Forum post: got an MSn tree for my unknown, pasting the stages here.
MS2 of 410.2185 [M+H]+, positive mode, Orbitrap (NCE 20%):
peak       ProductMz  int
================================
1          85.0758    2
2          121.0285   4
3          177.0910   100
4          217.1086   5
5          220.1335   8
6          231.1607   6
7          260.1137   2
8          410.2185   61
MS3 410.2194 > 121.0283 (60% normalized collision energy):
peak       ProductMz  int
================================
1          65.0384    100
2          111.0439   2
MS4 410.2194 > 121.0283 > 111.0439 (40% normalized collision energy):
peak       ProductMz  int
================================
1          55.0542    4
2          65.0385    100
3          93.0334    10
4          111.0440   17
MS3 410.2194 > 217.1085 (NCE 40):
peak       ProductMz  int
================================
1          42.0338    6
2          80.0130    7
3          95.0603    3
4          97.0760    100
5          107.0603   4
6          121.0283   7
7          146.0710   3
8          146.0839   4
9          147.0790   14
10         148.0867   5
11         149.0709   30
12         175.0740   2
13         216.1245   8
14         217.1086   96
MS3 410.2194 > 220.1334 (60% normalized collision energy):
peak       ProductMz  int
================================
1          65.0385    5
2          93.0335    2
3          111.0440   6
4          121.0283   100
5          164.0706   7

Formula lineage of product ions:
C22H28N5O3+ -(C15H23N5O)-> C7H5O2+
C22H28N5O3+ -(C11H15NO2)-> C11H13N4O+
C22H28N5O3+ -(C9H10N4O)-> C13H18NO2+
Assigned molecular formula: C22H27N5O3. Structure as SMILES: CCCCOc1ccc(C(=O)NCCn2nc(-n3nc(C)cc3C)ccc2=O)cc1.
